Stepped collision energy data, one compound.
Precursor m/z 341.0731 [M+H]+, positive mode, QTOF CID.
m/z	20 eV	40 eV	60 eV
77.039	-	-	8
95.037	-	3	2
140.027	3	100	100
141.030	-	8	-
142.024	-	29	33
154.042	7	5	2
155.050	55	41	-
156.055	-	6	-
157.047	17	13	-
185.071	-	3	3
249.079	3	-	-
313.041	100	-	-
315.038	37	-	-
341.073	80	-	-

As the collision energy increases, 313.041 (C13H14ClN2O3S+) gives way to 140.027 (C7H7ClN+) as the dominant ion.
{"formula": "C15H17ClN2O3S", "smiles": "CCOc1ccncc1S(=O)(=O)N(CC)c1ccccc1Cl"}
